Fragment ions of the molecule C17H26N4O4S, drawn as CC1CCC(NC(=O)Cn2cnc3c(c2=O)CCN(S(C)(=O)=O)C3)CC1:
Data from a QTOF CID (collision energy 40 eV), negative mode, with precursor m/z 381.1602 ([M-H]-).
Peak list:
mz,intensity
63.963,17
78.987,100
150.068,12
228.045,30
242.062,3
Ion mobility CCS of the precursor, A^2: 192.3
